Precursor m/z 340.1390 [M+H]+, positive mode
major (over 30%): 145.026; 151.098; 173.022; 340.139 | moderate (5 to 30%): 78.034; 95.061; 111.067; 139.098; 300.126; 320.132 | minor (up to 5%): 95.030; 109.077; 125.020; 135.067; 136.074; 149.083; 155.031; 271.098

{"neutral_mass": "339.1307", "formula": "C15H16F3N5O", "smiles": "Cn1nc(C2CCCN2C(=O)c2ccc(F)c(C(F)F)c2)nc1N", "instrument": "Bruker timsTOF Pro 2", "collision_energy": "stepped 20/40/60 eV"}
